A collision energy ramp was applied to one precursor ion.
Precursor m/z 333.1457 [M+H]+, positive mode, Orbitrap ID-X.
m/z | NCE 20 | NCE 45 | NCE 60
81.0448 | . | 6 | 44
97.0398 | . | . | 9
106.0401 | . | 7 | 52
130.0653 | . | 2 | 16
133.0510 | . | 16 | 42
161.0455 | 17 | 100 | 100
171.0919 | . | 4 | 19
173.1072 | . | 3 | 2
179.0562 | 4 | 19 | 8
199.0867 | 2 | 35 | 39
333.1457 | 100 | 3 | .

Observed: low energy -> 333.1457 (C18H17N6O+) base peak; high energy -> 161.0455 (C7H5N4O+) base peak.
1. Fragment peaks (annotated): 199.0867 C12H11N2O+, 171.0919 C11H11N2+, 161.0455 C7H5N4O+, 133.0510 C6H5N4+, 81.0448 C4H5N2+
2. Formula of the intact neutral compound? C18H16N6O
3. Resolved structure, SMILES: Cc1cc(C)n(-c2ccc(C(=O)Nc3cn4cccnc4n3)cc2)n1
